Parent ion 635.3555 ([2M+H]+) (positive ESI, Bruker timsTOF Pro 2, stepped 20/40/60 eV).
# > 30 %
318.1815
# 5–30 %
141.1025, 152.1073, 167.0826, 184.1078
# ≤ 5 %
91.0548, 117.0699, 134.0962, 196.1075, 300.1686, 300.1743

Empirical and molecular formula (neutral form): C17H23N3O3
Groups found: alcohol; urea; benzene ring
Give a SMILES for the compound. CC(C)(C)c1cc(NC(=O)NC(CO)Cc2ccccc2)no1
